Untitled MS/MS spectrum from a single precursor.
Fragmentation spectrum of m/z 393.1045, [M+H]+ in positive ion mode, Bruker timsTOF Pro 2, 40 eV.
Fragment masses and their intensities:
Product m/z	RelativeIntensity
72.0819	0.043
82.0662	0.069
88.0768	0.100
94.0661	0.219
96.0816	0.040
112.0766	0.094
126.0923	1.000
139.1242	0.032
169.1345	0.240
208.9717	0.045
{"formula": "C16H21BrN6O", "groups": "tertiary amine, benzene ring, piperidine, morpholine, aryl bromide", "smiles": "CN1CCC2OCCN(Cc3nnnn3-c3ccccc3Br)C2C1"}
